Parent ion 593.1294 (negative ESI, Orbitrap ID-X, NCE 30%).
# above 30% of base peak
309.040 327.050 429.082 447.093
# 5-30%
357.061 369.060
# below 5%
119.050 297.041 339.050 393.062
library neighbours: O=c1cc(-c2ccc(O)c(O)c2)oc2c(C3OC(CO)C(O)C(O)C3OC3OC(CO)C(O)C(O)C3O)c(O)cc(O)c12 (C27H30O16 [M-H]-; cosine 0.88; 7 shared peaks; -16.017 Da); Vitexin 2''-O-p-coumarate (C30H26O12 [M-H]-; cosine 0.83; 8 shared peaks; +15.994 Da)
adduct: [M-H]-
neutral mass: 594.1373
candidate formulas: C30H26O13 (-1.1 ppm), C34H27ClN2O4S (-2.2 ppm), C15H32ClF4N8O4PS2 (+2.8 ppm), C22H38Cl2F5O2PS2 (+3.1 ppm); 477 CHNOPSFCl formulas within 5 ppm
formula: C30H26O13
fragments: 447.093 C21H19O11-, 429.082 C21H17O10-, 357.061 C18H13O8-, 327.050 C17H11O7-, 309.040 C17H9O6-
neutral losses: C9H6O2 (a coumaroyl unit) to 447.093
class: Phenylpropanoids and polyketides / Flavonoids
np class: Shikimates and Phenylpropanoids > Flavonoids > Flavones
name: Orientin-2''-O-p-trans-coumarate
smiles: O=C(C=Cc1ccc(O)cc1)OC1C(c2c(O)cc(O)c3c(=O)cc(-c4ccc(O)c(O)c4)oc23)OC(CO)C(O)C1O
reported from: Trigonella foenum-graecum
